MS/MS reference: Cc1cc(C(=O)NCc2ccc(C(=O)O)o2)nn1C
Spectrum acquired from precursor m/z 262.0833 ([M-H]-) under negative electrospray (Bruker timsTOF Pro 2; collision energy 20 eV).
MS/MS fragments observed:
strong (>30%): 218.0935
medium (5-30%): 94.0296 96.0437 151.0061 162.0697 174.1038 216.0801
